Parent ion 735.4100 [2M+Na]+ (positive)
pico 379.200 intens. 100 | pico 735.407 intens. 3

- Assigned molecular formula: C21H28N2O3
- Can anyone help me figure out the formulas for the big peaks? 379.200 C21H28N2NaO3+
- Instrument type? Bruker timsTOF Pro 2
- Collision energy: 20 eV
- Collision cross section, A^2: 262.8
